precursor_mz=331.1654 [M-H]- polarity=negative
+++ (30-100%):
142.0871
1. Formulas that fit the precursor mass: C18H24N2O4 (-2.8 ppm), C10H25FN4O7 (+5.9 ppm), C17H29ClO4 (-8.3 ppm); 36 CHNOPSFCl formulas within 10 ppm
2. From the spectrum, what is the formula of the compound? C18H24N2O4
3. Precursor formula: C18H23N2O4-
4. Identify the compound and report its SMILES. O=C(O)CC1CCCN(C(=O)NCc2cccc3c2CCOC3)C1
5. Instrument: Bruker timsTOF Pro 2
6. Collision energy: 40 eV
7. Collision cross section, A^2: 189.8
